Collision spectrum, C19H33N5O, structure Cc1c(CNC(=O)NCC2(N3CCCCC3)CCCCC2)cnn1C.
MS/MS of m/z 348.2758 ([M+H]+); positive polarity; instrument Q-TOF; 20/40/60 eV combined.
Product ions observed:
348.2763 1.000
109.0769 0.691
97.0767 0.484
263.1878 0.276
86.0972 0.162
155.1188 0.022
